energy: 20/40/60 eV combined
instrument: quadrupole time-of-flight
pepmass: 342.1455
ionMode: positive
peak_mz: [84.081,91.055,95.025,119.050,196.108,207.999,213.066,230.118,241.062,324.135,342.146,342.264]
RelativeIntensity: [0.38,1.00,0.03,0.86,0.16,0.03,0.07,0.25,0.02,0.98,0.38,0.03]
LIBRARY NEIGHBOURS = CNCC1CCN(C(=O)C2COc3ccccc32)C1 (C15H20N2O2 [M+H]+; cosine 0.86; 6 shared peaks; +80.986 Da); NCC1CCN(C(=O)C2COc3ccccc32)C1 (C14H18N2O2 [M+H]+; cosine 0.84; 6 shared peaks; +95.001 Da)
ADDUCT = [M+H]+
FORMULA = C18H19N3O4
PRECURSOR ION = C18H20N3O4+
FRAGMENTS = 324.135 C18H18N3O3+, 230.118 C14H16NO2+, 213.066 C12H9N2O2+, 196.108 C9H14N3O2+, 119.050 C8H7O+, 95.025 C4H3N2O+, 91.055 C7H7+, 84.081 C5H10N+
NEUTRAL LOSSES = H2O (water) to 324.135
SMILES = c1(C(=O)O)cnn(C2CCN(C(=O)C3COc4ccccc43)CC2)c1
NAME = 1-[1-(2,3-dihydro-1-benzofuran-3-carbonyl)piperidin-4-yl]-1H-pyrazole-4-carboxylic acid
